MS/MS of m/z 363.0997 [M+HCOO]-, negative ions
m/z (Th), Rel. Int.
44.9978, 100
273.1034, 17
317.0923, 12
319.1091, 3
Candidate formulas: C16H15FN2O4 (-0.3 ppm), C19H14N2O3 (+3.3 ppm), C17H16F2N2S (+4.0 ppm); 34 CHNOPSFCl formulas within 5 ppm. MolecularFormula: C16H15FN2O4. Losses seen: CO2 (carbon dioxide) to 319.1091. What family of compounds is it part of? Quinolines and derivatives / Quinoline carboxylic acids. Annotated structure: O=c1c(C(=O)O)cn2c3c(c(C4(N)CC4)c(F)cc13)OCC2C. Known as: Pazufloxacin. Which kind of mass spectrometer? Orbitrap ID-X. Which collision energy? 20% (normalized).
